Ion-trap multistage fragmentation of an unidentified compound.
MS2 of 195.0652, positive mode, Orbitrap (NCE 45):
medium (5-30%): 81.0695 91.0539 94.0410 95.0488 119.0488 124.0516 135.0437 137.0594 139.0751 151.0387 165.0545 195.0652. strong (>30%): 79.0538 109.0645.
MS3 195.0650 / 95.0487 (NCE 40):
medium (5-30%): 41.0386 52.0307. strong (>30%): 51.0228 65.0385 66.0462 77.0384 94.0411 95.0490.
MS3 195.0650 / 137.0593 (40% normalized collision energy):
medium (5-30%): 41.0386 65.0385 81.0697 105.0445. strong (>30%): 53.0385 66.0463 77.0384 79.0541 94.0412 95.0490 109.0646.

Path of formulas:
C10H11O4+, minus C4H4O3 gives C6H7O+
C10H11O4+, minus C2H2O2 gives C8H9O2+
Adduct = [M+H]+
Formula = C10H10O4
Name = 5,7-Dimethoxyphthalide
Smiles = COc1cc2c(c(OC)c1)C(=O)OC2
Reported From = Helichrysum italicum
